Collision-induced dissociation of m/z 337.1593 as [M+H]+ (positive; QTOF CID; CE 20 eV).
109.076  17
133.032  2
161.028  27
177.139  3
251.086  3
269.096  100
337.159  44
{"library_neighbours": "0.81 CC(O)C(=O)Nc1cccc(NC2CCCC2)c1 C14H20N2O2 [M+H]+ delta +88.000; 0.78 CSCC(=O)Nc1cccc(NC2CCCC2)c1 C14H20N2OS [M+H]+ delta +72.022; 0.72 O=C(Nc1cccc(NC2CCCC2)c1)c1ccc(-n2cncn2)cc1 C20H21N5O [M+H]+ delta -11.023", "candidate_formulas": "C7H20ClF3N10 (+2.1 ppm), C17H24N2O3S (+3.7 ppm), C17H27ClF2S (+9.0 ppm); 47 CHNOPSFCl formulas within 10 ppm", "formula": "C17H24N2O3S", "smiles": "O=C(CC1CCS(=O)(=O)C1)Nc1cccc(NC2CCCC2)c1"}
